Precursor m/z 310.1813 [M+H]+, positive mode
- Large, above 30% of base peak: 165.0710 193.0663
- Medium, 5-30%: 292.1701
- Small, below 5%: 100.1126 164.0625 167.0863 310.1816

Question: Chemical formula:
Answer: C20H23NO2
Question: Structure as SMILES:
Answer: CCC(O)CCCNC(=O)c1ccc2c(c1)Cc1ccccc1-2
Question: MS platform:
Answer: Bruker timsTOF Pro 2
Question: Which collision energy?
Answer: 20/40/60 eV combined
Question: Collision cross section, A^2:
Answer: 179.8
